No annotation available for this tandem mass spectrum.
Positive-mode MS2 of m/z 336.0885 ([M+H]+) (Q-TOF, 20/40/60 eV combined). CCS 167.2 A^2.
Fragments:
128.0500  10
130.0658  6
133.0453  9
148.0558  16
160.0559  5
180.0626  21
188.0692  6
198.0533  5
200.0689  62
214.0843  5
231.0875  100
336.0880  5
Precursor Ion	C14H17F3NO3S+
Formula	C14H16F3NO3S
Smiles	O=S(=O)(C1CC1)N1CCOC(c2ccccc2C(F)(F)F)C1
